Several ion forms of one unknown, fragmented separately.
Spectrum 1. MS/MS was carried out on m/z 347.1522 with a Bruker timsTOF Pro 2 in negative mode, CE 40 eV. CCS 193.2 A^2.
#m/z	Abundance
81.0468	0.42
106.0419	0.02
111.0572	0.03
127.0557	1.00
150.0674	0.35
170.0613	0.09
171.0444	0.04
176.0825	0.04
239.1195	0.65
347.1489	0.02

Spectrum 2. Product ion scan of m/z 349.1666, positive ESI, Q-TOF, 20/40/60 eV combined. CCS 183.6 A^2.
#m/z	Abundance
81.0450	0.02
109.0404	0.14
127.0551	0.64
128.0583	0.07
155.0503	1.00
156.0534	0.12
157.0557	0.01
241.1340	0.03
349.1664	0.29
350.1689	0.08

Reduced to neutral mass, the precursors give 348.1595 from 347.1522 as [M-H]-, 348.1593 from 349.1666 as [M+H]+.
Chemical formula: C20H20N4O2
Which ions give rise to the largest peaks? from the [M-H]- precursor, 239.1195 C15H15N2O-, 170.0613 C11H8NO-, 150.0674 C7H8N3O-, 127.0557 C10H7-, 81.0468 C4H5N2-
Compound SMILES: Cc1nc(C(=O)N2CCN(C(=O)c3cccc4ccccc34)CC2)c[nH]1
